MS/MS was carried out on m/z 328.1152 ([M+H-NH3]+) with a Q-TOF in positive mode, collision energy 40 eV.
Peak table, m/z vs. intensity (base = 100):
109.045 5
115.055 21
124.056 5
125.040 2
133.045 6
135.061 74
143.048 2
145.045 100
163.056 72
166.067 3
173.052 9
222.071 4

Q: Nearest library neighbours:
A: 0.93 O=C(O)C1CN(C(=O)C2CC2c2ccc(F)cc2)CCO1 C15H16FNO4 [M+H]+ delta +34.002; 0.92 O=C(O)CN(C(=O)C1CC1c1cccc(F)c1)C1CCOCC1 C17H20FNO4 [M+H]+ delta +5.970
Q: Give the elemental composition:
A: C19H18F2N2O2
Q: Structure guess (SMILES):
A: NC(=O)CCN(C(=O)C1CC1c1ccc(F)cc1)c1ccc(F)cc1
Q: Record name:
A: 3-[N-(4-fluorophenyl)-1-[2-(4-fluorophenyl)cyclopropyl]formamido]propanamide
